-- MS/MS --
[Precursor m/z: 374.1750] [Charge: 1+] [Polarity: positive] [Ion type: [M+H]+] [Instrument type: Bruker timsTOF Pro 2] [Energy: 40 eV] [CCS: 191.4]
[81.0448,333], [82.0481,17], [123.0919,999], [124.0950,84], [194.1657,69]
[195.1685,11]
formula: C19H24ClN5O
smiles: CCCN(Cc1ccn(C(C)C)n1)Cc1nnc(-c2ccccc2Cl)o1
name: {[5-(2-chlorophenyl)-1,3,4-oxadiazol-2-yl]methyl}({[1-(propan-2-yl)-1H-pyrazol-3-yl]methyl})propylamine
